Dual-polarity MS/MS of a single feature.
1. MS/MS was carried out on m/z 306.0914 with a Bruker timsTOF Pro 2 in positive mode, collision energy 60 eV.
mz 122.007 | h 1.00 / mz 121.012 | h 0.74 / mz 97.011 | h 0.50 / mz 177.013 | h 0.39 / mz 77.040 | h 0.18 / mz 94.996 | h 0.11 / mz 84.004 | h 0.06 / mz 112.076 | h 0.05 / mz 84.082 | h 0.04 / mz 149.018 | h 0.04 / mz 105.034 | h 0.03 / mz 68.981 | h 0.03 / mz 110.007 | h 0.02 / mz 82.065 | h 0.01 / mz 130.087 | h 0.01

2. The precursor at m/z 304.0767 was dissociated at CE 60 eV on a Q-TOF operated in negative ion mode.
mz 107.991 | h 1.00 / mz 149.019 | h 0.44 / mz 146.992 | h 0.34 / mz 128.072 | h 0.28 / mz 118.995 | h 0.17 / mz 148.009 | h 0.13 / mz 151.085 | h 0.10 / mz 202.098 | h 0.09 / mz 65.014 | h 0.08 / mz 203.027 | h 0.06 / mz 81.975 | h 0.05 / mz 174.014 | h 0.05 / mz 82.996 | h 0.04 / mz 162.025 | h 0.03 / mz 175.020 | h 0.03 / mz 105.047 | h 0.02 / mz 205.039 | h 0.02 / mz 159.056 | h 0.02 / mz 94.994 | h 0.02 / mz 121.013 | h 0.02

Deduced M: 305.0841 from 306.0914 as [M+H]+; 305.0840 from 304.0767 as [M-H]-.
- Best-fit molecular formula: C14H15N3O3S
- Label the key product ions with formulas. from the [M-H]- precursor, 203.027 C10H7N2OS-, 174.014 C8H4N3S-, 149.019 C7H5N2S-, 128.072 C6H10NO2-, 65.014 C3HN2-
- Annotated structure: O=C(O)C1CCN(C(=O)c2cc(-c3cccs3)[nH]n2)CC1
